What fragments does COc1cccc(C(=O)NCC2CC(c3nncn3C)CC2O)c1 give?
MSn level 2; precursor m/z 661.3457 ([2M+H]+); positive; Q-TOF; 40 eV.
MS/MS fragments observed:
strong (>30%): 331.1768 [C17H23N4O3+]
medium (5-30%): 313.1663 [C17H21N4O2+]
weak (<5%): 135.0450 [C8H7O2+] 162.1029 [C9H12N3+]
